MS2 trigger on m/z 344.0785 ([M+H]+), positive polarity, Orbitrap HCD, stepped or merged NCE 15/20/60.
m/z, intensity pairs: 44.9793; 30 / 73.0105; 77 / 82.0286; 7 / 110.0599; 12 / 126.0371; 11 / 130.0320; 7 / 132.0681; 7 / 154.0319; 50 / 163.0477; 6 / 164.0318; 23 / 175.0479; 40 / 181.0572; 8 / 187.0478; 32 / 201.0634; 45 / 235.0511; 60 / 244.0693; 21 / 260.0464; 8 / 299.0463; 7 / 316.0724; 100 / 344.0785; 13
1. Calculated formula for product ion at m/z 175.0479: C7H6F3N2+
2. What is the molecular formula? C13H12F3N5OS
3. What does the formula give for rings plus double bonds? 9
4. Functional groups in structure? amide, aniline nitrogen, pyridine, trifluoromethyl
5. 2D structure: Cc1nnsc1C(=O)NC1CN(c2cc(C(F)(F)F)ccn2)C1
